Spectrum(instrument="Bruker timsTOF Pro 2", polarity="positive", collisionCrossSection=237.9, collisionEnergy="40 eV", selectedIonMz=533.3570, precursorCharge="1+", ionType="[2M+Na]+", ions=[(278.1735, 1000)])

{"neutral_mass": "255.1834", "formula": "C14H25NO3"}
